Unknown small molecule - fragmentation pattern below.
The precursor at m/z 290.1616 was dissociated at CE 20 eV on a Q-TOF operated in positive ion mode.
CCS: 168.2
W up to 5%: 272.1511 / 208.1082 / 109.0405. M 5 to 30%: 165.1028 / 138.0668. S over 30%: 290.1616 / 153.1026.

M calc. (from [M+H]+): 290.1616 - 1.0073 = 289.1543 Da
Of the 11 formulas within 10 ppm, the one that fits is C14H19N5O2 (+1.6 ppm, RDBE 8).
Formulas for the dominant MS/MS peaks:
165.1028 C9H13N2O+, loss of C5H7N3O
153.1026 C8H13N2O+, loss of C6H7N3O
138.0668 C6H8N3O+, loss of C8H12N2O
109.0405 C5H5N2O+, loss of C9H15N3O
Likely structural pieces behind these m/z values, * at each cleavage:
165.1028 *CC1CCOC1c1nccn1C
153.1026 *C1CCOC1c1nccn1C
138.0668 *CNC(=O)c1c[nH]c(C)n1
109.0405 *C(=O)c1c[nH]c(C)n1
Hit: 2-methyl-N-{[(2R,3S)-2-(1-methyl-1H-imidazol-2-yl)oxolan-3-yl]methyl}-1H-imidazole-4-carboxamide, C14H19N5O2, N(CC1CCOC1c1nccn1C)C(=O)c1c[nH]c(C)n1
